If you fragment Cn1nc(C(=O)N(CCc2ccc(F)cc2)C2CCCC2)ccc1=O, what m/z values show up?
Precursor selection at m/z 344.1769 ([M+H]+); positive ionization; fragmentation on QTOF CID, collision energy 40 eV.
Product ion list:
{276.1153, 8%}
{137.0353, 93%}
{123.0613, 100%}
{111.0558, 9%}
{109.0408, 9%}
{109.0293, 8%}
{103.0551, 39%}
{95.0136, 8%}
